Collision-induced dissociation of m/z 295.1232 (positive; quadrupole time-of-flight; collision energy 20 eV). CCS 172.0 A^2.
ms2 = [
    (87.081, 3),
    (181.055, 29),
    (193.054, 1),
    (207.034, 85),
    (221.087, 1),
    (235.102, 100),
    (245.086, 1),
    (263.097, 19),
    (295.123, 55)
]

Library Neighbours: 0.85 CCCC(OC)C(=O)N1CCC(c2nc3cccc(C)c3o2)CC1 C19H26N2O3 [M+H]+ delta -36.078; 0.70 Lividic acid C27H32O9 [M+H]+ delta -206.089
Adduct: [M+H]+
Neutral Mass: 294.1150
Formula: C13H18N4O2S
Precursor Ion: C13H19N4O2S+
Fragments: 235.102 C11H15N4S+; 207.034 C8H7N4OS+; 181.055 C7H9N4S+
Groups: amide, methoxy, pyrazole, thiazole
Smiles: C(CC)C(OC)C(=O)Nc1nc(-c2cnn(C)c2)cs1
